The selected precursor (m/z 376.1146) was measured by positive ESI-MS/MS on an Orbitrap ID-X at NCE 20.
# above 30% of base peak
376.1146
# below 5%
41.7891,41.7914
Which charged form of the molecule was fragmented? [M+H]+. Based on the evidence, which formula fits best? C23H15F2NO2.
